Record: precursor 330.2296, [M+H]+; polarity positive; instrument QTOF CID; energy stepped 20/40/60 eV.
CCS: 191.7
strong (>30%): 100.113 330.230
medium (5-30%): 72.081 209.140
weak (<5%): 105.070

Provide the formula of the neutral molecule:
C18H27N5O
Suggested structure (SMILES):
CCN(CC)CCn1cc(NC(=O)NCc2ccc(C)cc2)cn1
